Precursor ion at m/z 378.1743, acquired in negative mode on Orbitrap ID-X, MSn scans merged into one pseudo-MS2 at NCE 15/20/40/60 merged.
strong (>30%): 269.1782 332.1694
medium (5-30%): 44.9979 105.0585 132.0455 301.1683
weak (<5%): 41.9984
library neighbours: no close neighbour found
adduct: [M+HCOO]-
candidate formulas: C19H27NO2S (-0.5 ppm), C17H21F2N5 (-1.2 ppm), C16H28FNO3S (-3.9 ppm); 12 CHNOPSFCl formulas within 5 ppm
formula: C19H27NO2S
fragments: 332.1694 C19H26NO2S-, 269.1782 C18H23NO-, 132.0455 C8H6NO-, 105.0585 C7H7N-, 41.9984 CNO-
diagnostic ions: 41.9984 = cyanate
groups: amide; benzene ring
smiles: C[S+]([O-])Cc1cccc(NC(=O)C2CCC3CCCCC3C2)c1
